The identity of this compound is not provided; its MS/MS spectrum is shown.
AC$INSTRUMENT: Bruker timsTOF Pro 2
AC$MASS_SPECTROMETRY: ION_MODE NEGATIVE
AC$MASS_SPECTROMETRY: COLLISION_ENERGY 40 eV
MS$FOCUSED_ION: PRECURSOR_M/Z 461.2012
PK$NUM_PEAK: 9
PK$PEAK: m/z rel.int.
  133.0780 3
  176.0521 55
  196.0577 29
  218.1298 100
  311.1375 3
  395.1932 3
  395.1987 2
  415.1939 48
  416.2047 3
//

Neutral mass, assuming [M+HCOO]-: 461.2012 - 44.9982 = 416.2030 Da.
110 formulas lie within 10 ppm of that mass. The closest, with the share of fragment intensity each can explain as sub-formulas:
C24H30ClFN2O -0.2 ppm, 100%
C23H30FN2O2P +0.3 ppm, 100%
C25H28N4S -1.1 ppm, 100%
C19H27F3N4O3 -1.3 ppm, 100%
C22H26F2N4O2 +1.5 ppm, 100%
Candidates C22H26F2N4O2 and C25H28N4S share identical fragment coverage; final call C22H26F2N4O2 (+1.5 ppm, RDBE 11).
Fragment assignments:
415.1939 C22H25F2N4O2-, loss of formic acid from the adduct (CH2O2)
218.1298 C12H16N3O-, loss of C11H11F2NO3
196.0577 C10H8F2NO-, loss of C13H19N3O3
176.0521 C10H7FNO-, loss of C13H20FN3O3
Candidate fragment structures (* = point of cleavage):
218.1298 *CC1CCn2ncc(C(=O)NC(C)C)c2C1
196.0577 *NC(=O)C1CC1c1c(F)cccc1F
We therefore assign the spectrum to CC(C)NC(=O)c1cnn2c1CC(CNC(=O)C1CC1c1c(F)cccc1F)CC2, a compound of formula C22H26F2N4O2.
